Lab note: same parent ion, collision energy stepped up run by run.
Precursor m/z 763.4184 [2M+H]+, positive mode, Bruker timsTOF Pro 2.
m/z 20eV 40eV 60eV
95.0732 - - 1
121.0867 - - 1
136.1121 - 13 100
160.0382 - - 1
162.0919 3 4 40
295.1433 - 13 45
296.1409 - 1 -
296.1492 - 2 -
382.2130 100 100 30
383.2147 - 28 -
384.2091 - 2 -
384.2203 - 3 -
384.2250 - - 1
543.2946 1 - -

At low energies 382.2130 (C22H28N3O3+) dominates the spectrum; 136.1121 (C9H14N+) does so at high energies.
1. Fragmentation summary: 382.2130 C22H28N3O3+, 295.1433 C18H19N2O2+, 162.0919 C10H12NO+, 136.1121 C9H14N+
2. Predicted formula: C22H27N3O3
3. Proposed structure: Cc1c(NC(=O)c2cc(C)n(C3CC3)c2C)cccc1C(=O)N1CCOCC1
